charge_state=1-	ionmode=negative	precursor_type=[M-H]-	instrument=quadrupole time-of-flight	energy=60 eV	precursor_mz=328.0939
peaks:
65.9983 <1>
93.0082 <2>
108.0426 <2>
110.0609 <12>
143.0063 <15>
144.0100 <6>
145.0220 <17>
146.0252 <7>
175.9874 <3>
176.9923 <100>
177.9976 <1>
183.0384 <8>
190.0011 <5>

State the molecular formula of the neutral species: C14H17F2N3O2S
Resolved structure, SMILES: N#CC1(CCCSc2nc(O)cc(C(F)F)n2)CCOCC1
